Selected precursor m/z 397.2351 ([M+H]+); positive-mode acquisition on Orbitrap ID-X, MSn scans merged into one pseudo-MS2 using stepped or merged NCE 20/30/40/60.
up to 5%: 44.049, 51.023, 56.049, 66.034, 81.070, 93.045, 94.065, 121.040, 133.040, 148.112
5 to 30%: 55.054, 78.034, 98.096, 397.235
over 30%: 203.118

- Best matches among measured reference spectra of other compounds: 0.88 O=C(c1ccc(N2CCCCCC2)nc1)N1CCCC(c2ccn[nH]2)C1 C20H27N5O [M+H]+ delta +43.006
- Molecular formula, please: C21H28N6O2
- Write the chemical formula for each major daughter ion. 203.118 C12H15N2O+, 98.096 C6H12N+, 78.034 C5H4N+
- Give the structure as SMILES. NC(=O)c1cc(C2CCCN(C(=O)c3ccc(N4CCCCCC4)nc3)C2)[nH]n1
